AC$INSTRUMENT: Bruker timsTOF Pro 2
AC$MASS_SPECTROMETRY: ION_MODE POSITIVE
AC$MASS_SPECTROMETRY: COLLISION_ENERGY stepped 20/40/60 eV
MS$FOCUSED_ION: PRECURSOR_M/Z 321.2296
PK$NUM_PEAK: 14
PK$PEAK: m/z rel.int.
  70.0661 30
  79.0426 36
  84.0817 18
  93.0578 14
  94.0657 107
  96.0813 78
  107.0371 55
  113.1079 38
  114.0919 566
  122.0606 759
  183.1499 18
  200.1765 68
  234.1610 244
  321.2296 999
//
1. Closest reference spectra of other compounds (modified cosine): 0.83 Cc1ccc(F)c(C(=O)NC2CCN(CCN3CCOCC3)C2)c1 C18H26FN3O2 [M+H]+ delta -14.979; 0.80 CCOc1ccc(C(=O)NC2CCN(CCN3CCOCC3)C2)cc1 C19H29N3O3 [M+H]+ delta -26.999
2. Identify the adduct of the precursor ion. [M+H]+
3. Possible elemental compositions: C10H28N10S (+1.3 ppm), C15H33N2O3P (-1.7 ppm), C16H33ClN2O2 (-2.3 ppm), C17H28N4O2 (+3.4 ppm), C12H29ClN8 (+6.1 ppm); 12 CHNOPSFCl formulas within 10 ppm
4. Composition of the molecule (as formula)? C17H28N4O2
5. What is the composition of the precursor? C17H29N4O2+
6. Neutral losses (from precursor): C4H9NO (morpholine) to 234.1610
7. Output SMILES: CCc1[nH]ccc1C(=O)NC1CCN(CCN2CCOCC2)C1
